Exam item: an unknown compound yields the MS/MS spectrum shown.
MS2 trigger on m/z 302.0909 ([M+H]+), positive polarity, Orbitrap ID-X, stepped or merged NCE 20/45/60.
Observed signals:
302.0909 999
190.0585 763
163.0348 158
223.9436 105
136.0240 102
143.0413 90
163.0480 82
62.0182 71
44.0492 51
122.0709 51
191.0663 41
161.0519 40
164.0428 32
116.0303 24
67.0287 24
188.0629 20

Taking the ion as [M+H]+, the neutral mass is 302.0909 - 1.0073 = 301.0836 Da.
Elemental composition C13H11F4N3O (-0.7 ppm, RDBE 8), picked from 24 formulas within 5 ppm.
Peak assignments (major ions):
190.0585 C7H7F3N3+, loss of C6H5FO
164.0428 C5H5F3N3+, loss of C8H7FO
143.0413 C6H5F2N2+, loss of C7H7F2NO
122.0709 C6H8N3+, loss of C7H4F4O
44.0492 C2H6N+, loss of C11H6F4N2O
The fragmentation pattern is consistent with Fc1ccc(OCCNc2cc(C(F)(F)F)ncn2)cc1, formula C13H11F4N3O.
